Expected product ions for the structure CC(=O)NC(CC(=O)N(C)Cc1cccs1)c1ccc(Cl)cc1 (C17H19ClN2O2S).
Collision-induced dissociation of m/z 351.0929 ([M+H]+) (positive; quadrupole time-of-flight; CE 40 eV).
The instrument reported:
strong (>30%): 97.0117 [C5H5S+]
medium (5-30%): 165.0114 140.0273 [C7H7ClN+]
weak (<5%): 137.0160 [C8H6Cl+]
